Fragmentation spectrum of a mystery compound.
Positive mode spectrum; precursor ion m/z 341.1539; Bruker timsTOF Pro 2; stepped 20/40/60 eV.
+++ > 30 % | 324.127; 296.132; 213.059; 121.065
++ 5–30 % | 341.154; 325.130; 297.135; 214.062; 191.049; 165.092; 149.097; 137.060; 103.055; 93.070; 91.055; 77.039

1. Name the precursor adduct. [M+H]+
2. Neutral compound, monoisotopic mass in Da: 340.1457
3. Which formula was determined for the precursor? C16H25N2O4S+
4. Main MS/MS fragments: 324.127 C16H22NO4S+, 296.132 C15H22NO3S+, 213.059 C10H13O3S+, 149.097 C10H13O+, 121.065 C8H9O+
5. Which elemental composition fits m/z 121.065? C8H9O+
6. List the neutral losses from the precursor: H3N (ammonia) to 324.127; CH3NO (formamide (or NH3 + CO)) to 296.132
7. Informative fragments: 77.039 = phenyl
8. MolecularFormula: C16H24N2O4S
9. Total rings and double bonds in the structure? 6
10. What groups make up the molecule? amide, sulfonamide, benzene ring, piperidine
11. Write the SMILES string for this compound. CCOc1cc(C)c(S(=O)(=O)N2CCC(C(N)=O)CC2)cc1C
